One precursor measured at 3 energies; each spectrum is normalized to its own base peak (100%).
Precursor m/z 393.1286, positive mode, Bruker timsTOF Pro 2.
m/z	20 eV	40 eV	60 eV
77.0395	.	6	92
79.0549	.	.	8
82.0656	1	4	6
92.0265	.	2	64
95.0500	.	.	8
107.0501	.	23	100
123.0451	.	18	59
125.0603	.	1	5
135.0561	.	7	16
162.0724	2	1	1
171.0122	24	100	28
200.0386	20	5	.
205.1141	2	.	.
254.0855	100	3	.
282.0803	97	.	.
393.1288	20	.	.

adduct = [M+H]+
fragments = 282.0803 C13H16NO4S+
formula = C19H21FN2O4S
smiles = COc1ccc(S(=O)(=O)N2CCC(C(=O)Nc3ccc(F)cc3)CC2)cc1
